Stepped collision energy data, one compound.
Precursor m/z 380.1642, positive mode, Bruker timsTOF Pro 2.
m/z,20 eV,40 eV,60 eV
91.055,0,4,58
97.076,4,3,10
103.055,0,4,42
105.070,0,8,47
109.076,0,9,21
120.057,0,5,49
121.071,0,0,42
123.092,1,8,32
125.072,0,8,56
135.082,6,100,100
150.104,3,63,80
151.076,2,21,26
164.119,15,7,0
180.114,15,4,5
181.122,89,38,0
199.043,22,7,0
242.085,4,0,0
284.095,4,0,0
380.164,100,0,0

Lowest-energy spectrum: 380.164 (C18H26N3O4S+) on top. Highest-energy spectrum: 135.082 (C9H11O+) on top.
- What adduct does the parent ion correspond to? [M+H]+
- What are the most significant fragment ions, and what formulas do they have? 199.043 C9H11O3S+; 180.114 C9H14N3O+; 164.119 C9H14N3+; 150.104 C8H12N3+; 135.082 C9H11O+; 125.072 C6H9N2O+; 123.092 C7H11N2+; 120.057 C6H6N3+
- Which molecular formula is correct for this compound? C18H25N3O4S
- Connectivity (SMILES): CCn1cc(C2CN(S(=O)(=O)c3cc(C)c(OC)cc3C)CCO2)cn1
